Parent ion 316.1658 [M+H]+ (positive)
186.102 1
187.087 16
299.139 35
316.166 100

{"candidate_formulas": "C9H23ClFN7O2 (-0.2 ppm), C17H21N3O3 (+0.7 ppm), C14H25ClF3NO (+2.7 ppm); 17 CHNOPSFCl formulas within 5 ppm", "formula": "C17H21N3O3", "rdbe": "9", "smiles": "COc1ccc2ccc(NCC3(C(N)=O)CCOCC3)nc2c1", "instrument": "Orbitrap ID-X", "collision_energy": "NCE 20"}
